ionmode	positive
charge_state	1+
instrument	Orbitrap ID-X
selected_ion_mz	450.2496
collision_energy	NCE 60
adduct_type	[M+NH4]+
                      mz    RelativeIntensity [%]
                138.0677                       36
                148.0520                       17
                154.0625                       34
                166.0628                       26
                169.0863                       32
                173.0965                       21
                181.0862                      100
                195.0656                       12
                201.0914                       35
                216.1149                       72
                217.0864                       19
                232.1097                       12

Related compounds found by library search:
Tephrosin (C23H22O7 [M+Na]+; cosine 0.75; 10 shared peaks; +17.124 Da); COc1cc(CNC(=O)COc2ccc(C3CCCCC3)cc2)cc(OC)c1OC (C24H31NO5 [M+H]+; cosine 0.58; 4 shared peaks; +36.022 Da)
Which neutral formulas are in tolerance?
C20H29ClN8O (+1.1 ppm), C24H32O7 (+2.2 ppm), C18H34F2O9 (-3.0 ppm); 61 CHNOPSFCl formulas within 5 ppm
Provide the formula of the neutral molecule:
C24H32O7
To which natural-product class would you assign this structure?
Shikimates and Phenylpropanoids / Lignans / Furanoid lignans
Which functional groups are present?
methoxy; benzene ring
SMILES:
COc1cc(C2OC(c3cc(OC)c(OC)c(OC)c3)C(C)C2C)cc(OC)c1OC
Name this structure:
(2R,3R,4R,5R)-3,4-dimethyl-2,5-bis(3,4,5-trimethoxyphenyl)oxolane
